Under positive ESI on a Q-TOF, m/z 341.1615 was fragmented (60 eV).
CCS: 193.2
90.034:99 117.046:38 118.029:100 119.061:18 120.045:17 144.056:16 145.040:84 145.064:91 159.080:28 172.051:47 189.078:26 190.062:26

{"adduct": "[M+H]+", "formula": "C18H20N4O3", "smiles": "O=C(O)C1CC2CCCCC2N1C(=O)c1ccc(-n2cncn2)cc1"}
